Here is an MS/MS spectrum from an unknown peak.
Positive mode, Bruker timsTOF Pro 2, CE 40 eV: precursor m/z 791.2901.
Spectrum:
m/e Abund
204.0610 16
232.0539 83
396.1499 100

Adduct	[2M+H]+
Formula	C20H21N5O2S
Smiles	CC(=O)Nc1ccc(C)c(NC(=O)C2CCCN2c2ncnc3sccc23)c1
